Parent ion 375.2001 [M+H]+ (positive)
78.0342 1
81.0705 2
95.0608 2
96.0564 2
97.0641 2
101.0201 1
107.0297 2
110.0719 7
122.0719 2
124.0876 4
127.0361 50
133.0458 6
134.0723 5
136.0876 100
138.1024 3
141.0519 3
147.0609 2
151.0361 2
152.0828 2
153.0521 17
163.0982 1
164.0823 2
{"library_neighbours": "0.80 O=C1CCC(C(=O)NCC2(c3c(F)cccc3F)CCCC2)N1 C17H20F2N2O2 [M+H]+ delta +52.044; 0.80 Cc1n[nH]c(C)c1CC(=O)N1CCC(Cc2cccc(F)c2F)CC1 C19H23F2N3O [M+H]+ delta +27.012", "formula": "C20H24F2N4O", "groups": "amide; benzene ring; aryl fluoride", "smiles": "Cc1nnc2n1CC(C(=O)NCC1(c3cccc(F)c3F)CCCC1)CC2", "instrument": "Bruker timsTOF Pro 2", "collision_energy": "60 eV", "ccs": "185.0"}
